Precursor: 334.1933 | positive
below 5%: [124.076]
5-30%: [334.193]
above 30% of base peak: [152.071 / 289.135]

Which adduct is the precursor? [M+H]+. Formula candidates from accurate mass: C18H24FN3O2 (+2.3 ppm), C17H29ClFNO2 (-3.2 ppm), C16H32NO2PS (-9.3 ppm); 28 CHNOPSFCl formulas within 10 ppm. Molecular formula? C18H24FN3O2. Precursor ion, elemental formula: C18H25FN3O2+. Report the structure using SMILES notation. N(CC(c1cccc(F)c1)N(C)C)C(=O)c1oc(CCC)nc1C. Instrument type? Bruker timsTOF Pro 2. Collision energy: 20 eV. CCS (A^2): 187.2.
